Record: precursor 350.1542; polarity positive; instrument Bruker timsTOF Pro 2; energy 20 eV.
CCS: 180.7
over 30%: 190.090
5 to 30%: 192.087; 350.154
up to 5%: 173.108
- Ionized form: [M+H]+
- Which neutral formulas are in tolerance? C17H23N3O3S (+2.6 ppm), C16H28ClNO3S (-2.6 ppm), C14H21F2N3O5 (+5.7 ppm); 61 CHNOPSFCl formulas within 10 ppm
- Identify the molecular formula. C17H23N3O3S
- Which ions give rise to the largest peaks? 190.090 C8H16NO2S+
- Note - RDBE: 8
- Notes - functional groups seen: sulfone, tertiary amine, benzene ring
- Structure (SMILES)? Cc1ccc(-c2noc(CN(C(C)CS(C)(=O)=O)C3CC3)n2)cc1
